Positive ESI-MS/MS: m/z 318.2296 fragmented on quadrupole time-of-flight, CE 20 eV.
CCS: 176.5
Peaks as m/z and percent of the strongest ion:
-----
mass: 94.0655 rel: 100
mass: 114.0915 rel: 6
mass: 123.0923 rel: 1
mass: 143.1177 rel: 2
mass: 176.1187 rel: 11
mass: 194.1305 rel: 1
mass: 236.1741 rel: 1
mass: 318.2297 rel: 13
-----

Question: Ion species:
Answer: [M+H]+
Question: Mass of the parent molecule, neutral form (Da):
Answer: 317.2216
Question: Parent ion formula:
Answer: C17H28N5O+
Question: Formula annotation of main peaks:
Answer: 176.1187 C10H14N3+; 114.0915 C6H12NO+; 94.0655 C6H8N+
Question: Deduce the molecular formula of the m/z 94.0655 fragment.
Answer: C6H8N+
Question: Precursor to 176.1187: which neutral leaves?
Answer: C7H14N2O
Question: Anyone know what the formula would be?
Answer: C17H27N5O
Question: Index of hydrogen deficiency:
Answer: 7
Question: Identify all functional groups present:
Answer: secondary amine; tertiary amine; morpholine; imidazole
Question: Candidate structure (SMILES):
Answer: CCN1CCOC(CNCc2ccn(C)c2)C1c1nccn1C
